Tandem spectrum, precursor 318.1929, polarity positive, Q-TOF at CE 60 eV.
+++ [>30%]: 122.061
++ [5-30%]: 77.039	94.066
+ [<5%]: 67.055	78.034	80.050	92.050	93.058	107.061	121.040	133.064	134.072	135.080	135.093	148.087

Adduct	[M+H]+
Formula	C16H23N5O2
Rdbe	8
Groups	amide; methoxy; piperidine
Name	1-(1,5-dimethyl-1H-pyrrole-2-carbonyl)-2-[3-(methoxymethyl)-1H-1,2,4-triazol-5-yl]piperidine
Smiles	n1c(COC)n[nH]c1C1CCCCN1C(=O)c1ccc(C)n1C
